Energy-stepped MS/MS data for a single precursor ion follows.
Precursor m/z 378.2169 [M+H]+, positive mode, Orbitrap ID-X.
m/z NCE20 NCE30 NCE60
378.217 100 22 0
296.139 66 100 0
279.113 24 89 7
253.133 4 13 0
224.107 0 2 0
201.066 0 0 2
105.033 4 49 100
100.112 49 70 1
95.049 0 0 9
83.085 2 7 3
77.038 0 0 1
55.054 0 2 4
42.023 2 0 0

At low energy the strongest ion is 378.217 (C23H28N3O2+), but at high energy 105.033 (C7H5O+) outgrows it.
{"fragments": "296.139 C17H18N3O2+; 279.113 C17H15N2O2+; 253.133 C16H17N2O+; 105.033 C7H5O+; 100.112 C6H14N+", "formula": "C23H27N3O2", "smiles": "O=C(Nc1ccc2c(c1)CN(C(=O)c1ccccc1)CC2)NC1CCCCC1"}
